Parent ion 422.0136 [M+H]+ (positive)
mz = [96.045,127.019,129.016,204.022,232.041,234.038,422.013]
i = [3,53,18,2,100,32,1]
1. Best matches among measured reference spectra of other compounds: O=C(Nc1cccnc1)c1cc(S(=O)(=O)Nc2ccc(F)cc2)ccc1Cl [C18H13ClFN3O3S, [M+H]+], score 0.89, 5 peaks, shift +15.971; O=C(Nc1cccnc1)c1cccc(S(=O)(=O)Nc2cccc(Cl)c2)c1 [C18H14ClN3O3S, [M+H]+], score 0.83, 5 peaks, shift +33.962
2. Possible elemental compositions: C18H13Cl2N3O3S (+2.0 ppm), C11H16ClNO12S (-4.4 ppm), C9H12ClF4NO11 (+6.7 ppm), C11H11F3NO11P (+9.8 ppm); 270 CHNOPSFCl formulas within 10 ppm
3. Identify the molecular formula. C18H13Cl2N3O3S
4. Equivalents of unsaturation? 13
5. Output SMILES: O=C(Nc1cccnc1)c1cc(S(=O)(=O)Nc2ccc(Cl)cc2)ccc1Cl
6. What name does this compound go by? 2-chloro-5-[(4-chlorophenyl)sulfamoyl]-N-(pyridin-3-yl)benzamide
7. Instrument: Bruker timsTOF Pro 2
8. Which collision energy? 40 eV
9. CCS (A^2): 195.5
